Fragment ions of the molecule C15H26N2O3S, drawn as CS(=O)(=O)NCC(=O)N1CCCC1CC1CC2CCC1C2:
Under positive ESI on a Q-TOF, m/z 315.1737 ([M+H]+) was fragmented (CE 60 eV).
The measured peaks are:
<peaks>
77.0395|581 [C6H5+]
79.0550|999 [C6H7+]
81.0705|636 [C6H9+]
91.0551|505 [C7H7+]
93.0705|728 [C7H9+]
95.0863|780 [C7H11+]
108.0121|313 [C2H6NO2S+]
121.1020|299 [C9H13+]
</peaks>
Collision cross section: 177.1
